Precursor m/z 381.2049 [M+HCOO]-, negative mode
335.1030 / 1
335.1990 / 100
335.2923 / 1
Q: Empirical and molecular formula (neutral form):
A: C19H24N6
Q: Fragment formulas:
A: 335.1990 C19H23N6-
Q: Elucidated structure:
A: CCc1cc(N2CCC(NCc3ccc4nc[nH]c4c3)CC2)ncn1
Q: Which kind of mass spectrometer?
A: Orbitrap ID-X
Q: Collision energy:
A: NCE 20
